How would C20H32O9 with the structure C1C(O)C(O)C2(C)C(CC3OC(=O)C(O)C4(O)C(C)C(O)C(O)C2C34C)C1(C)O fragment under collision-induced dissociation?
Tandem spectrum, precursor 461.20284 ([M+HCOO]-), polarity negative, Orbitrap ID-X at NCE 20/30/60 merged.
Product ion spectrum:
	(44.99779, 412) [CHO2-]
	(59.01355, 54) [C2H3O2-]
	(71.01350, 78) [C3H3O2-]
	(73.02914, 154) [C3H5O2-]
	(75.00837, 216) [C2H3O3-]
	(99.04481, 44) [C5H7O2-]
	(137.06055, 64) [C8H9O2-]
	(145.02922, 106) [C9H5O2-]
	(163.07596, 44) [C10H11O2-]
	(325.20004, 89) [C18H29O5-]
	(335.18411, 107) [C19H27O5-]
	(379.17361, 108) [C20H27O7-]
	(397.18470, 1000) [C20H29O8-]
	(415.19515, 526) [C20H31O9-]
	(461.20113, 348)
